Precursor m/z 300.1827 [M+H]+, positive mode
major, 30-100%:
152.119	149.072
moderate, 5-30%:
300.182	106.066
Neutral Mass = 299.1746
Candidate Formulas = C16H21N5O (+2.7 ppm), C14H26N3O2P (-2.8 ppm), C11H21F4N5 (+7.1 ppm), C12H27ClFN3O2 (-7.2 ppm); 15 CHNOPSFCl formulas within 10 ppm
Formula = C16H21N5O
Fragments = 152.119 C8H14N3+, 149.072 C8H9N2O+, 106.066 C7H8N+
Smiles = C1CN(C(=O)NC(C)c2ccccn2)CC1c1nccn1C
Instrument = Bruker timsTOF Pro 2
Collision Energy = 20 eV
Ccs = 170.7
